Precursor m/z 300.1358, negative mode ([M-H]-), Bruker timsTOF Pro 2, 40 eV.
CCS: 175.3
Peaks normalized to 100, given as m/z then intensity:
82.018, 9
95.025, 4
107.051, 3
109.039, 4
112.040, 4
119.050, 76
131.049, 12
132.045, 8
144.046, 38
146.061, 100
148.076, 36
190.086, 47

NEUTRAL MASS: 301.1426
CANDIDATE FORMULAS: C8H21ClFN7O2 (+0.5 ppm), C16H19N3O3 (+1.4 ppm), C8H23N5O5S (+3.6 ppm), C15H24ClNO3 (-4.6 ppm), C12H25ClFNO4 (-8.4 ppm); 31 CHNOPSFCl formulas within 10 ppm
FORMULA: C16H19N3O3
FRAGMENTS: 190.086 C11H12NO2-; 146.061 C9H8NO-; 119.050 C8H7O-
SMILES: Cc1noc(CCCC(=O)N2CCc3ccc(O)cc3C2)n1
